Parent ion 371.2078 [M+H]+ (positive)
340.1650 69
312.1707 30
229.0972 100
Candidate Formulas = C20H26N4O3 (+0.1 ppm), C19H34Cl2F2 (-0.1 ppm), C14H32Cl2N6O (-2.5 ppm); 29 CHNOPSFCl formulas within 5 ppm
Formula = C20H26N4O3
Fragments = 340.1650 C19H22N3O3+, 312.1707 C18H22N3O2+, 229.0972 C13H13N2O2+
Smiles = CNC(=O)C1CCCCN1C(=O)c1ccc2c(c1)[nH]c(=O)n2C1CCCC1
Instrument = Orbitrap ID-X
Collision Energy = 20% (normalized)
